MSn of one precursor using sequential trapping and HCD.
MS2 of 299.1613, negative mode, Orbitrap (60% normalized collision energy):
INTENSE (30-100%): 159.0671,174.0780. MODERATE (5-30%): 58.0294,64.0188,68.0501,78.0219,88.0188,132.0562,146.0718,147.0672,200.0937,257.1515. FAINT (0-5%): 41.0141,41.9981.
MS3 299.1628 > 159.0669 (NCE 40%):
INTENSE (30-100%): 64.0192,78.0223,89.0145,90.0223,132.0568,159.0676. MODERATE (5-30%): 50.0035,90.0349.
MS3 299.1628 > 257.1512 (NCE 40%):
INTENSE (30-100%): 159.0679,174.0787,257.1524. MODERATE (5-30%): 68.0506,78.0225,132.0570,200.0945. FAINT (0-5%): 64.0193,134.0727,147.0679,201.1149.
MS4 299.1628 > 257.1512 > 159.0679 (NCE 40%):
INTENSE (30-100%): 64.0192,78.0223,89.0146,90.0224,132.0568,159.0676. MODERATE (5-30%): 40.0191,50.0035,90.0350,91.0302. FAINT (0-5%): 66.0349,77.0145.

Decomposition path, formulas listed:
C15H19N6O- -(C7H12N2O)-> C8H7N4-
C15H19N6O- -(C2H2O)-> C13H17N6- -(C5H10N2)-> C8H7N4-
- which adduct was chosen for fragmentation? [M-H]-
- Formula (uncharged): C15H20N6O
- Propose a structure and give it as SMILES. CC(=O)N1CCC(Nc2ccc3nnc(C4CC4)n3n2)CC1
